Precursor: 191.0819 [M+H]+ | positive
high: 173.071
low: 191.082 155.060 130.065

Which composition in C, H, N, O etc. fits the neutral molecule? C10H10N2O2
Give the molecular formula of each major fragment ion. 173.071 C10H9N2O+
Which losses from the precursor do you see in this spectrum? H2O (water) to 173.071
Unsaturation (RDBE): 7
From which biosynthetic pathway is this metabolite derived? Alkaloids / Anthranilic acid alkaloids
Suggested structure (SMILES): CC(O)c1nc(=O)c2ccccc2[nH]1
Give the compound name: Chrysogine
In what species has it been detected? Penicillium chrysogenum, Gibberella pulicaris, among others
Instrument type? Orbitrap ID-X
Which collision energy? NCE 30%
